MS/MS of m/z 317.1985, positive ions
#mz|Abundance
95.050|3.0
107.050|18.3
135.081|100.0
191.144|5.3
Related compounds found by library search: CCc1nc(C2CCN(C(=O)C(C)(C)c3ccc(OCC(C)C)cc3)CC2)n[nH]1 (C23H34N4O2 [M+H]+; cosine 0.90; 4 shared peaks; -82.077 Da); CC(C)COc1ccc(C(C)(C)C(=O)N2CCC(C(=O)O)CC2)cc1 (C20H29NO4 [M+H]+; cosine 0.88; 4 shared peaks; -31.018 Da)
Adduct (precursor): [M+H]+
Top-ranked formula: C17H24N4O2
Formula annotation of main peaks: 191.144 C13H19O+, 135.081 C9H11O+, 107.050 C7H7O+
Which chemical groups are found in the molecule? amide; benzene ring
Elucidated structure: n1nc[nH]c1CNC(=O)C(C)(C)c1ccc(OCC(C)C)cc1
Instrument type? Bruker timsTOF Pro 2
Collision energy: 40 eV
CCS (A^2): 187.7
